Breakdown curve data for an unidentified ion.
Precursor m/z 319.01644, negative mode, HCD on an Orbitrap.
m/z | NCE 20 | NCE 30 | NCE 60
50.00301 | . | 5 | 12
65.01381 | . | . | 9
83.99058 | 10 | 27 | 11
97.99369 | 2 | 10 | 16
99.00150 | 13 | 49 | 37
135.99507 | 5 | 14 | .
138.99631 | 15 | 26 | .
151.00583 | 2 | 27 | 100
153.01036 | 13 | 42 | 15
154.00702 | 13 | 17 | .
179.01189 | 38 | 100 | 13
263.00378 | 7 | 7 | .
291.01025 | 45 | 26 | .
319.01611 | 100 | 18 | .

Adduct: [M-H]-
Fragments: 179.01189 C7H4ClN4-; 99.00150 C3H3N2S-; 83.99058 C3H2NS-
Formula: C12H9ClN6OS
Smiles: C(C(=O)Nc1nccs1)n1nnnc1-c1ccc(Cl)cc1
